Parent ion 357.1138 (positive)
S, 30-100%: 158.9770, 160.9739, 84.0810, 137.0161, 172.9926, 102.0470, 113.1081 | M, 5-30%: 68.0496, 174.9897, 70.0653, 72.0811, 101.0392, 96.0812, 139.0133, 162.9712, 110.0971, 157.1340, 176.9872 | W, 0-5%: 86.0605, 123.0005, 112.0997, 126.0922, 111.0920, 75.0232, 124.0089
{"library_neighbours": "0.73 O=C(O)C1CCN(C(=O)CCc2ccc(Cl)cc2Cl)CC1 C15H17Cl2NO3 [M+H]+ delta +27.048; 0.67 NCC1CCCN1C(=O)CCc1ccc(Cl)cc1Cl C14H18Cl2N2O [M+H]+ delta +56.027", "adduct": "[M+H]+", "candidate_formulas": "C17H22Cl2N2O2 (+1.9 ppm), C11H19F6N2O2P (-6.5 ppm), C13H12N10O3 (-8.0 ppm), C16H13FN6O3 (+9.0 ppm); 110 CHNOPSFCl formulas within 10 ppm", "formula": "C17H22Cl2N2O2", "fragments": "158.9770 C7H5Cl2+; 137.0161 C8H6Cl+; 84.0810 C5H10N+", "smiles": "O=C(CCc1ccc(Cl)cc1Cl)N1CC(O)C(N2CCCC2)C1", "instrument": "Bruker timsTOF Pro 2", "collision_energy": "60 eV", "ccs": "170.5"}
